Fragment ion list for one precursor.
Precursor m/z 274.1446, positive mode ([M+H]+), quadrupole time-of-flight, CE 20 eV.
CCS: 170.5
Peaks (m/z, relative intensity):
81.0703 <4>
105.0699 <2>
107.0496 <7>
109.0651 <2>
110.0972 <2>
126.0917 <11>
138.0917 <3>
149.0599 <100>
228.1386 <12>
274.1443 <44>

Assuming [M+H]+, subtracting the adduct gives 274.1446 - 1.0073 = 273.1373 Da for the neutral.
Candidates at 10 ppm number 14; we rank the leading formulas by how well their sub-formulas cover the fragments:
C16H19NO3 +3.0 ppm, 99%
C10H20N5O2P +6.8 ppm, 99%
C9H16FN7O2 +8.7 ppm, 90%
Coverage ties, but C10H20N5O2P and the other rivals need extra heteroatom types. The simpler C16H19NO3 is right (+3.0 ppm; RDBE 8).
Main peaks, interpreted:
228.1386 C15H18NO+, loss of formic acid (or H2O + CO) (CH2O2)
149.0599 C9H9O2+, loss of C7H11NO
138.0917 C8H12NO+, loss of C8H8O2
126.0917 C7H12NO+, loss of C9H8O2
107.0496 C7H7O+, loss of C9H13NO2
81.0703 C6H9+, loss of C10H11NO3
Which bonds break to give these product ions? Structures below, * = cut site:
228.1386 *Cc1ccc(CNC(=O)C2CC=CCC2)cc1
149.0599 *Cc1ccc(CC(=O)O)cc1
138.0917 *CNC(=O)C1CC=CCC1
126.0917 *NC(=O)C1CC=CCC1
Record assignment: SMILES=O=C(O)Cc1ccc(CNC(=O)C2CC=CCC2)cc1; formula=C16H19NO3
Alternative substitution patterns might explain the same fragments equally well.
